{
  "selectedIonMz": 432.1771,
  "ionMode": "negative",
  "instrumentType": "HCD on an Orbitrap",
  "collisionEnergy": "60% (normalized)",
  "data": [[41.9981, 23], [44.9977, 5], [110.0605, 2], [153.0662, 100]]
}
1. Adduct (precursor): [M+HCOO]-
2. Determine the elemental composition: C20H25N3O5
3. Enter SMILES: O=C(CCN1C(=O)NC2(CCCC2)C1=O)NCCc1ccc2c(c1)OCCO2
